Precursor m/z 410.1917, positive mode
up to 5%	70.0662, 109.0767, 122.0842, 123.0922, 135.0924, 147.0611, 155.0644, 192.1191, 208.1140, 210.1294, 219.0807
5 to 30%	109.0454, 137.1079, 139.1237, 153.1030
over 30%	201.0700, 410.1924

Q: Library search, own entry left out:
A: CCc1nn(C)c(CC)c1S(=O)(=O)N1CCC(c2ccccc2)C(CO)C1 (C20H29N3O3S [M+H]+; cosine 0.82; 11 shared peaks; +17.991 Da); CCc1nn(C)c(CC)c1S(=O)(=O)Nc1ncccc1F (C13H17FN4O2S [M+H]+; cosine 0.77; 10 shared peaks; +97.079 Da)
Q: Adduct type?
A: [M+H]+
Q: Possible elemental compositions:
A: C22H32ClNO2S (+0.5 ppm), C11H30F2N7O3PS (+1.9 ppm), C20H28FN3O3S (+2.2 ppm), C19H31Cl2F2N3 (-4.6 ppm), C13H29F2N3O9 (-6.8 ppm); 104 CHNOPSFCl formulas within 10 ppm
Q: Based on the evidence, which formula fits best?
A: C20H28FN3O3S
Q: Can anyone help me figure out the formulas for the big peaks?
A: 210.1294 C12H17FNO+; 208.1140 C12H15FNO+; 192.1191 C12H15FN+; 139.1237 C8H15N2+; 109.0454 C7H6F+; 70.0662 C4H8N+
Q: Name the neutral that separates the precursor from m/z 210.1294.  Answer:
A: C8H12N2O2S
Q: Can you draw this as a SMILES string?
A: C1N(S(=O)(=O)c2c(CC)nn(C)c2CC)CCC1(CO)Cc1ccc(F)cc1
Q: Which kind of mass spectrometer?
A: Bruker timsTOF Pro 2
Q: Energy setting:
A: 20/40/60 eV combined
Q: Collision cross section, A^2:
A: 187.3
